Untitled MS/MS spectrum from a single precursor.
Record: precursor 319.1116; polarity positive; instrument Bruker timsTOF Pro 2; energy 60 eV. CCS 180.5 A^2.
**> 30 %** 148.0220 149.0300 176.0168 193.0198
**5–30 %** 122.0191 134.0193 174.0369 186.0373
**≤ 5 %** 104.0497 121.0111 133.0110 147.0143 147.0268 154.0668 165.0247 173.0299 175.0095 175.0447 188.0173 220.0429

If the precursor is [M+H]+, then M = 319.1116 - 1.0073 = 318.1043 Da.
Searched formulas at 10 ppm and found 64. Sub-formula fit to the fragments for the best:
C16H18N2O3S +1.6 ppm, 92%
C13H19FN2O4S -2.0 ppm, 74%
C10H19N6O2PS +4.8 ppm, 93%
Tie-break: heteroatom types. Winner C16H18N2O3S (+1.6 ppm, RDBE 9); runner-up C10H19N6O2PS needs more element kinds.
With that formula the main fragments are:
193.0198 C9H7NO2S+, loss of C7H12NO
186.0373 C11H8NS+, loss of C5H11NO3
176.0168 C9H6NOS+, loss of C7H13NO2
174.0369 C10H8NS+, loss of C6H11NO3
149.0300 C8H7NS+, loss of C8H12NO3
148.0220 C8H6NS+, loss of C8H13NO3
134.0193 C8H6S+, loss of C8H13N2O3
Fragment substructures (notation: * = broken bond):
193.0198 *Nc1ccc2sc(C(=O)O*)cc2c1
176.0168 *Nc1ccc2sc(C(*)=O)cc2c1
149.0300 *Nc1ccc2sc(*)cc2c1
148.0220 *Nc1ccc2sc(*)cc2c1
Identity: ethyl 5-[(1-methyl-2-oxopyrrolidin-3-yl)amino]-1-benzothiophene-2-carboxylate, C16H18N2O3S, structure CCOC(=O)c1cc2cc(NC3CCN(C)C3=O)ccc2s1.
